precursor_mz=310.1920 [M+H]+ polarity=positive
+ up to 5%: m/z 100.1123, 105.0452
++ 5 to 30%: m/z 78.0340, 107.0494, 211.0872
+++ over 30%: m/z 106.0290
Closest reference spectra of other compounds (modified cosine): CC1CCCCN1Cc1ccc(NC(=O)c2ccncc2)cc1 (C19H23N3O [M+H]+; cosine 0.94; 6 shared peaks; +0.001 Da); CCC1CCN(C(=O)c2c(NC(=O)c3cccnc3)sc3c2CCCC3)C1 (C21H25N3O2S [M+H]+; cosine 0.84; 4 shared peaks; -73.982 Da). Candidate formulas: C19H23N3O (+2.0 ppm), C14H23F4N3 (+6.2 ppm), C15H29ClFNO2 (-7.6 ppm); 16 CHNOPSFCl formulas within 10 ppm. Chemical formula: C19H23N3O. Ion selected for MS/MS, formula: C19H24N3O+. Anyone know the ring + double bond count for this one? 10. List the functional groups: amide; tertiary amine; benzene ring; pyridine; piperidine. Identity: N-{4-[(2-methylpiperidin-1-yl)methyl]phenyl}pyridine-3-carboxamide. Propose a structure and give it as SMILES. CC1CCCCN1Cc1ccc(NC(=O)c2cccnc2)cc1. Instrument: Bruker timsTOF Pro 2. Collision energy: 40 eV. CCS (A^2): 185.1.
